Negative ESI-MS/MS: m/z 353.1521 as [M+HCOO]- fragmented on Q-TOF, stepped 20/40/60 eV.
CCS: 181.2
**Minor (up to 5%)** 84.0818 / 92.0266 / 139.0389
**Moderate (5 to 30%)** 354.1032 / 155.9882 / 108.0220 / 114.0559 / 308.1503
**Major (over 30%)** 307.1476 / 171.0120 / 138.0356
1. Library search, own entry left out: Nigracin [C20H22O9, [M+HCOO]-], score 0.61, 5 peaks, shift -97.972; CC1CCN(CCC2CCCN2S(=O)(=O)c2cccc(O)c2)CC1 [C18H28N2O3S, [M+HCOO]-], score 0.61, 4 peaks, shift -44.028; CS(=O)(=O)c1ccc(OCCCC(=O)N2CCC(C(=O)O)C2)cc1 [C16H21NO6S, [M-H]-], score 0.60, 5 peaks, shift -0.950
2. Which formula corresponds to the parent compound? C16H21FN2O3
3. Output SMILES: CC1CCOCCN1C(=O)CCNC(=O)c1ccc(F)cc1
